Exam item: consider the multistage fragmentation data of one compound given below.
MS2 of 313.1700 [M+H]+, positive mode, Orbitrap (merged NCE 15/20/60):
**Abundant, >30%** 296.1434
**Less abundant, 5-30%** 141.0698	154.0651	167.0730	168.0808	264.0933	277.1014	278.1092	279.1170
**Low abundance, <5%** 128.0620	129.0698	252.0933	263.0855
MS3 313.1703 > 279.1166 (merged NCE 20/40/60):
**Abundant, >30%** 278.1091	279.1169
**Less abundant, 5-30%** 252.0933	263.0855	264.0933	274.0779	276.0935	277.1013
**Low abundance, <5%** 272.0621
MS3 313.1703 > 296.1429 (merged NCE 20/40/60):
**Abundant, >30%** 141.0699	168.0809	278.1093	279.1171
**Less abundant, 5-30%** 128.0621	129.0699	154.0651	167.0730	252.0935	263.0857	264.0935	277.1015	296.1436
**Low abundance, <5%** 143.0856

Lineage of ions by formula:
C22H21N2+ -(H6N2)-> C22H15+
C22H21N2+ -(H3N)-> C22H18N+
Question: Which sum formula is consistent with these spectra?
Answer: C22H20N2
Question: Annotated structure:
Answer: NC(c1cccc2ccccc12)C(N)c1cccc2ccccc12
